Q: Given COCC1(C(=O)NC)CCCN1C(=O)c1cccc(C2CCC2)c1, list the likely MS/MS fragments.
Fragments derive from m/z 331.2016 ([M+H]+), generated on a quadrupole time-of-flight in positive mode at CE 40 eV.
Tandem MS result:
strong (>30%): 159.0811 [C11H11O+]
medium (5-30%): 103.0544 [C8H7+] 131.0496 [C9H7O+]
weak (<5%): 131.0860 [C10H11+] 271.1453 [C16H19N2O2+]
CCS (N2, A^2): 183.2
